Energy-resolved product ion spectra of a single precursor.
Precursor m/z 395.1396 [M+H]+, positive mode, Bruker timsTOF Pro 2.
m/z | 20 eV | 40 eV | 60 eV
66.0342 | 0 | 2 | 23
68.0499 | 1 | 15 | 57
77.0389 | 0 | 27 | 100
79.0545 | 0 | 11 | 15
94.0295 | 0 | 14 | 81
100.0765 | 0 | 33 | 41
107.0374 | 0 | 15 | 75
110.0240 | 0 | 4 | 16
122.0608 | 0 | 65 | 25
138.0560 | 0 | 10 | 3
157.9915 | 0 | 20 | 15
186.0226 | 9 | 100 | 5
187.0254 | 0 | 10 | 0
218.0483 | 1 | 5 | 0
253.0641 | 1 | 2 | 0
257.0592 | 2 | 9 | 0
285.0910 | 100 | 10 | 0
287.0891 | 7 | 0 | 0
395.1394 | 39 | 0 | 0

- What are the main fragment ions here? 285.0910 C12H17N2O4S+; 186.0226 C7H8NO3S+; 157.9915 C5H4NO3S+; 122.0608 C7H8NO+; 100.0765 C5H10NO+; 94.0295 C5H4NO+; 68.0499 C4H6N+; 66.0342 C4H4N+
- MolecularFormula: C17H22N4O5S
- Which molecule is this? 5-{[(2R,4S)-2-(3-cyclopropyl-1,2,4-oxadiazol-5-yl)-4-methoxypyrrolidin-1-yl]sulfonyl}-2-ethoxypyridine
- SMILES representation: O=S(=O)(c1ccc(OCC)nc1)N1CC(OC)CC1c1nc(C2CC2)no1
